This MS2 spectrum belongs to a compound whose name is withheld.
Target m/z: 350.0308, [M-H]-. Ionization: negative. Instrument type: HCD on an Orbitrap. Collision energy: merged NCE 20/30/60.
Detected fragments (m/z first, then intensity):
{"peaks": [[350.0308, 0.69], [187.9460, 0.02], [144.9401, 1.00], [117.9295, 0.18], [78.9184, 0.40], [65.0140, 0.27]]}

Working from [M-H]-: M = 350.0308 + 1.0073 = 351.0381 Da.
The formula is C15H15BrFN3O (-0.5 ppm, RDBE 9).
Reading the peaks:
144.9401 C3H2BrN2-, loss of C12H12FNO
78.9184 Br-, loss of C15H14FN3O; bromide
65.0140 C3HN2-, loss of C12H13BrFNO
Fragment-to-structure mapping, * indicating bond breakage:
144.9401 *c1[nH]ncc1Br
65.0140 *c1cn[nH]c1*
Match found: C15H15BrFN3O / n1cc(Br)c(C(=O)N2CCCC2Cc2cccc(F)c2)[nH]1
